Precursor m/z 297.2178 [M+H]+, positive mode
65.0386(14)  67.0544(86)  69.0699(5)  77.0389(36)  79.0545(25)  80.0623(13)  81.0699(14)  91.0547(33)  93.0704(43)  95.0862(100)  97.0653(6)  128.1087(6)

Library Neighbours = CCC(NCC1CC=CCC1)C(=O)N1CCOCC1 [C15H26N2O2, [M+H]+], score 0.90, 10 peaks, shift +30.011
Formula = C16H28N2O3
Groups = methoxy, urea, pyrrolidine
Smiles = N(C(=O)N1CCC2(CCOC2)C1)C1CC(C)(OC)C1(C)C
Instrument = Bruker timsTOF Pro 2
Collision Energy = 60 eV
Ccs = 177.4
